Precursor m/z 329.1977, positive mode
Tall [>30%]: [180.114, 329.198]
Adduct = [M+H]+
Candidate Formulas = C13H27F3N4S (-1.3 ppm), C18H24N4O2 (+1.5 ppm), C10H28N6O4S (+3.5 ppm); 30 CHNOPSFCl formulas within 10 ppm
Formula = C18H24N4O2
Precursor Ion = C18H25N4O2+
Name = N-(3-ethylphenyl)-2-[4-(3-methyl-1,2,4-oxadiazol-5-yl)piperidin-1-yl]acetamide
Smiles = CCc1cccc(NC(=O)CN2CCC(c3nc(C)no3)CC2)c1
Instrument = Bruker timsTOF Pro 2
Collision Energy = 20 eV
Ccs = 255.3
